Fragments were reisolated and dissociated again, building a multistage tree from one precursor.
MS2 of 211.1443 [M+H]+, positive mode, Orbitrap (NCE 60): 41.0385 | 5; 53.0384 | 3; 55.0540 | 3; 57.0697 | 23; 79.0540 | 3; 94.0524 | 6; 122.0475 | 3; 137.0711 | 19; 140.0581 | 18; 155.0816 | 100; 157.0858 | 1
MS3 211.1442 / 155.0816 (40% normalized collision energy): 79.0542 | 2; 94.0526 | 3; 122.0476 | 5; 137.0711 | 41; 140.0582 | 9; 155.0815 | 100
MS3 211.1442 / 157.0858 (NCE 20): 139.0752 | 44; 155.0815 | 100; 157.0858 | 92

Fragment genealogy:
C11H19N2O2+, minus C4H8 gives C7H11N2O2+
- Formula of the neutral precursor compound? C11H18N2O2
- Inferred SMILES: c1c(C(=O)O)nn(C(C)(C)C)c1C(C)C
- Compound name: 1-tert-butyl-5-(propan-2-yl)-1H-pyrazole-3-carboxylic acid
